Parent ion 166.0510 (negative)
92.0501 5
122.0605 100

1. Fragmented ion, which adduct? [M-H]-
2. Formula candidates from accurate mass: C8H9NO3 (+0.2 ppm), C6H11F2NS (+1.5 ppm)
3. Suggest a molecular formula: C8H9NO3
4. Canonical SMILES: Cc1ccn(CC(=O)O)c(=O)c1
5. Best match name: (4-Methyl-2-oxo-2H-pyridin-1-yl)-acetic acid
6. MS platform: Orbitrap ID-X
7. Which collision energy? NCE 20
